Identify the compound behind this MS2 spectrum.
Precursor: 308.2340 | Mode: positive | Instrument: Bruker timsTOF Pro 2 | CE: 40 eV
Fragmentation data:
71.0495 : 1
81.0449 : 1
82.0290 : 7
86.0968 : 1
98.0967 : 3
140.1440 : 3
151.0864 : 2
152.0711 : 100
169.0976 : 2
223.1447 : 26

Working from [M+H]+: M = 308.2340 - 1.0073 = 307.2267 Da.
Formula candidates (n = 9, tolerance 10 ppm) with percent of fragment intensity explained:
C10H29N9S +0.2 ppm, 93%
C17H29N3O2 +2.4 ppm, 100%
C15H34NO3P -3.0 ppm, 26%
C12H30ClN7 +5.2 ppm, 93%
C10H26FN9O +7.4 ppm, 93%
C17H29N3O2 is favoured by the fragmentation data (+2.4 ppm; RDBE 5).
Fragment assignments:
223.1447 C12H19N2O2+, loss of piperidine (C5H11N)
152.0711 C8H10NO2+, loss of C9H20N2
98.0967 C6H12N+, loss of C11H18N2O2
82.0290 C4H4NO+, loss of C13H26N2O
The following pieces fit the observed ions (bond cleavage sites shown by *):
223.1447 *CC(C)CNC(=O)c1c(C)noc1C(C)C
152.0711 *C(=O)c1c(C)noc1C(C)C
98.0967 *CN1CCCCC1
82.0290 *c1onc(C)c1*
Answer: C17H29N3O2, Cc1noc(C(C)C)c1C(=O)NCC(C)CN1CCCCC1
